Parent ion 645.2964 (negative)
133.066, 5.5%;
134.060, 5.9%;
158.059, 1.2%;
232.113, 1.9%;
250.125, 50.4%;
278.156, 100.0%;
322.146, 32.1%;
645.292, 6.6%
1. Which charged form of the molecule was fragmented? [2M-H]-
2. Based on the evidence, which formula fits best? C20H21NO3
3. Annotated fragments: 322.146 C20H20NO3-; 278.156 C19H20NO-; 250.125 C17H16NO-; 134.060 C8H8NO-
4. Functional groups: carboxylic acid; amide; benzene ring
5. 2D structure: Cc1ccccc1C1(NC(=O)c2cccc(CC(=O)O)c2)CCC1
6. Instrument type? Bruker timsTOF Pro 2
7. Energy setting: stepped 20/40/60 eV
8. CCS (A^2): 250.2
